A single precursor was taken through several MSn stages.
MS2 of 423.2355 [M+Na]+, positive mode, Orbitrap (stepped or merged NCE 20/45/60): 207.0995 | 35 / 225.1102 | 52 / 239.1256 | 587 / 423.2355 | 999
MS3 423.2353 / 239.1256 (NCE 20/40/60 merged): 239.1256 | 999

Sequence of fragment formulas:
C21H36NaO7+, minus C10H16O3 gives C11H20NaO4+
1. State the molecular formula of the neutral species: C21H36O7
2. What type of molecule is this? Organic acids and derivatives > Carboxylic acids and derivatives > Dicarboxylic acids and derivatives
3. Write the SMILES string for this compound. C(=O)(OC(C)CC1CCC(C(C)C(=O)O)O1)C(C)C1CCC(CC(O)CC)O1
4. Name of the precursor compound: Bonactin
